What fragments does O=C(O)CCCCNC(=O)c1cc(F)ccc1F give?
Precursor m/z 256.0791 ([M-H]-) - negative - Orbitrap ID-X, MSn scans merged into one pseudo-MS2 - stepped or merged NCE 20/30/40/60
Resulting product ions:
```text
* 41.998 / 21 "CNO-"
* 68.050 / 3 "C4H6N-"
* 72.000 / 18 "C6-"
* 73.008 / 100 "C6H-"
* 93.015 / 99 "C6H2F-"
* 96.045 / 2 "C5H6NO-"
* 98.061 / 26 "C5H8NO-"
* 113.021 / 24 "C6H3F2-"
* 142.050 / 4 "C6H8NO3-"
* 256.079 / 27 "C12H12F2NO3-"
```
